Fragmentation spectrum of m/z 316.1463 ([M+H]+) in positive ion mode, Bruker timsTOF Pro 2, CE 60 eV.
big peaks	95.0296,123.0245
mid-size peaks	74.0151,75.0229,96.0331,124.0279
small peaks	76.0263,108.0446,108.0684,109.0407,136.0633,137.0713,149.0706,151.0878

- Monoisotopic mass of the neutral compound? 315.1383
- Annotate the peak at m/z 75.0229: C6H3+
- Determine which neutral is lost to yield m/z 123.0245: C10H15N3O
- What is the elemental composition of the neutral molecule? C17H18FN3O2
- Contained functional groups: amide, methoxy, aniline nitrogen, benzene ring, pyridine, piperazine, aryl fluoride
- Annotation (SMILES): COc1ccc(N2CCN(C(=O)c3ccccc3F)CC2)nc1
